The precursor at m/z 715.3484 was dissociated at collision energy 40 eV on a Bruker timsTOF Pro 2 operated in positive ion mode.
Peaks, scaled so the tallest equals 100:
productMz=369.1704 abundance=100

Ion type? [2M+Na]+
Determine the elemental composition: C21H22N4O
What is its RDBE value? 13
